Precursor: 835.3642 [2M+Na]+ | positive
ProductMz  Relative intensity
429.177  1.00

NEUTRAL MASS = 406.1868
FORMULA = C22H25F3N2O2
INSTRUMENT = Bruker timsTOF Pro 2
COLLISION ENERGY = 40 eV
CCS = 277.9
